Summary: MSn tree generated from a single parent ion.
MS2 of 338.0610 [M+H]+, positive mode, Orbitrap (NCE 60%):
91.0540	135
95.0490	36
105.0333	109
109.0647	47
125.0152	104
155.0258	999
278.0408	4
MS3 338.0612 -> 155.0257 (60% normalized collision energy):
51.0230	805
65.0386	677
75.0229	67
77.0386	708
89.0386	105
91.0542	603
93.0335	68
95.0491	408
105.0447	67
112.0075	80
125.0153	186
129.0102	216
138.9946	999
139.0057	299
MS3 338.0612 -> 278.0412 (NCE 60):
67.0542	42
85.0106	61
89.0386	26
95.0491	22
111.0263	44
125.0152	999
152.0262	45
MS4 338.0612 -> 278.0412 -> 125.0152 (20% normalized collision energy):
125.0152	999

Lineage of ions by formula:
C16H17ClNO3S+ -(C8H9NO2S)-> C8H8ClO+
C16H17ClNO3S+ -(C2H4O2)-> C14H13ClNOS+ -(C7H7NOS)-> C7H6Cl+
FORMULA	C16H16ClNO3S
SMILES	C1(=O)C=C2CN(C(C(=O)OC)c3ccccc3Cl)CCC2S1
NAME	clopidogrel thiolactone
